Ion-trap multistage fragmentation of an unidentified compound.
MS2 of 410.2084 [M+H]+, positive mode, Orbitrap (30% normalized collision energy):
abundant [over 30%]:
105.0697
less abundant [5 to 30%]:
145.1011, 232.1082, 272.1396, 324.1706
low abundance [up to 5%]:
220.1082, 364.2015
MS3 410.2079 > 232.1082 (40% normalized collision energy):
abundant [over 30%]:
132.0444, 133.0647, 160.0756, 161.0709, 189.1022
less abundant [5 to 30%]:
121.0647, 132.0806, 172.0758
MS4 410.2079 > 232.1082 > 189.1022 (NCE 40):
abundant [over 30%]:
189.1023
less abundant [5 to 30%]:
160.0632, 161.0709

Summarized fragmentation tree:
C23H28N3O4+ -(C11H14O2)-> C12H14N3O2+ -(CHNO)-> C11H13N2O+
Formula: C23H27N3O4
Smiles: Cc1ccc(Cn2nc(CCCc3ccc(OC(C)(C)C(=O)O)cc3)[nH]c2=O)cc1
